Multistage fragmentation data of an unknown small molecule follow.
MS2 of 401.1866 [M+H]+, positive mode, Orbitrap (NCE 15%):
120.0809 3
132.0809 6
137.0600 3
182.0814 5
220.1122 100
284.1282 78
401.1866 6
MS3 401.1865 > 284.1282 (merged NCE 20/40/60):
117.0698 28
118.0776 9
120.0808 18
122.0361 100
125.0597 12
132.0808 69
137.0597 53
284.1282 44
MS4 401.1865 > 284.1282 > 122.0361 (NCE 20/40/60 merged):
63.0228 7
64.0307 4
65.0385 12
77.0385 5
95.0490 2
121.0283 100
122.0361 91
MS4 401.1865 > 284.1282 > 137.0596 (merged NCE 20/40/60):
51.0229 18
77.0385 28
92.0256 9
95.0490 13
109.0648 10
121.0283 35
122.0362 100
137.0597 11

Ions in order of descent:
C25H25N2O3+ -(C8H7N)-> C17H18NO3+ -(C10H12NO)-> C7H6O2+
C25H25N2O3+ -(C8H7N)-> C17H18NO3+ -(C9H9NO)-> C8H9O2+
1. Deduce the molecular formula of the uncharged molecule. C25H24N2O3
2. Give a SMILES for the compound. COc1ccccc1OCC(=O)NCC(c1ccccc1)c1c[nH]c2ccccc12
